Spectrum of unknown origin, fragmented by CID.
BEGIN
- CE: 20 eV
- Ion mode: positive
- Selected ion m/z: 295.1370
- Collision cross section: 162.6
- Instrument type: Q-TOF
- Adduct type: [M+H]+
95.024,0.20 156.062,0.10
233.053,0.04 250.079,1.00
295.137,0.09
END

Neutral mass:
294.1292
Which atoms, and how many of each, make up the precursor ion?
C14H17F2N4O+
Which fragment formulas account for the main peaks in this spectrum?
250.079 C12H10F2N3O+, 233.053 C12H7F2N2O+, 156.062 C8H8F2N+, 95.024 C4H3N2O+
How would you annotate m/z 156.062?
C8H8F2N+
Neutral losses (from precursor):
C2H7N (dimethylamine or ethylamine) to 250.079
Predicted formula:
C14H16F2N4O
Unsaturation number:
8
Detected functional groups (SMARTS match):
amide; tertiary amine; benzene ring; pyrazole; aryl fluoride
Connectivity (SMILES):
CN(C)C(CNC(=O)c1cc[nH]n1)c1c(F)cccc1F
